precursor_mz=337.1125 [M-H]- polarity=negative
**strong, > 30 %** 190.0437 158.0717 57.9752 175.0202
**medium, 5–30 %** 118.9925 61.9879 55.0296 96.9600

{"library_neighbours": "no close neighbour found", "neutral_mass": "338.1201", "candidate_formulas": "C10H14N10O4 (-0.5 ppm), C10H22N6O3S2 (+0.9 ppm), C18H18N4OS (-1.1 ppm), C12H23ClF4N2S (-2.6 ppm); 34 CHNOPSFCl formulas within 5 ppm", "formula": "C18H18N4OS", "smiles": "Cc1ccc(NC(=O)CSc2nnc(-c3ccccc3)n2C)cc1", "instrument": "Orbitrap ID-X", "collision_energy": "NCE 60"}
